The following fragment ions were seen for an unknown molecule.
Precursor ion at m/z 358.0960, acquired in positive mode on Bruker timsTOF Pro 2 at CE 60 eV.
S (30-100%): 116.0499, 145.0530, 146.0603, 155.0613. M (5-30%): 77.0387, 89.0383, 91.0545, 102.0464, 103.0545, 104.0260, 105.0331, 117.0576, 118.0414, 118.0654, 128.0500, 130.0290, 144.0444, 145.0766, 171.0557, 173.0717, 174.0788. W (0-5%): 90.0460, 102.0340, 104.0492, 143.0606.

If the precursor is [M+H]+, then M = 358.0960 - 1.0073 = 357.0887 Da.
There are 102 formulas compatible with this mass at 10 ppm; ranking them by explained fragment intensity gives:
C13H13F2N5O5 +0.7 ppm, 100%
C18H16ClN3O3 +2.0 ppm, 100%
C16H15N5O3S -2.3 ppm, 100%
Fragment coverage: C18H16ClN3O3 equals C13H13F2N5O5. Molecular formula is C18H16ClN3O3 (+2.0 ppm, RDBE 12).
Can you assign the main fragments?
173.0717 C10H9N2O+, loss of C8H8ClNO2
146.0603 C9H8NO+, loss of C9H9ClN2O2
145.0766 C9H9N2+, loss of C9H8ClNO3
116.0499 C8H6N+, loss of C10H11ClN2O3
91.0545 C7H7+, loss of C11H10ClN3O3
Annotated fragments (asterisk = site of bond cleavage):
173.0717 *Cc1nn(C)c(=O)c2ccccc12
Pretty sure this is COc1cc(NC(=O)Cc2nn(C)c(=O)c3ccccc23)ccc1Cl - formula checks out as C18H16ClN3O3.
